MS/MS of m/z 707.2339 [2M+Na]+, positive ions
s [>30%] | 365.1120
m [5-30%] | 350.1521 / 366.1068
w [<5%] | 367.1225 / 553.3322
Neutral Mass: 342.1216
Formula: C18H18N2O5
Precursor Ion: C36H36N4NaO10+
Instrument: Bruker timsTOF Pro 2
Collision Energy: 20 eV
Ccs: 273.7
